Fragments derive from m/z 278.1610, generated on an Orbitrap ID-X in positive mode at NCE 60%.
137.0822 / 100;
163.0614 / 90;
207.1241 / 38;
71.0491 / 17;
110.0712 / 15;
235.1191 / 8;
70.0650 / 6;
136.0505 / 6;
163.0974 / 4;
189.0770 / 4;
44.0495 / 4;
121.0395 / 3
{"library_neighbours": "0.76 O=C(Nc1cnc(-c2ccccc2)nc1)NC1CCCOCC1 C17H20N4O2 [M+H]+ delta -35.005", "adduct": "[M+H]+", "formula": "C13H19N5O2", "fragments": "235.1191 C11H15N4O2+, 207.1241 C10H15N4O+, 163.0614 C7H7N4O+, 137.0822 C6H9N4+, 71.0491 C4H7O+", "smiles": "O=C(Nc1cnc(N2CCNCC2)nc1)C1CCCO1"}
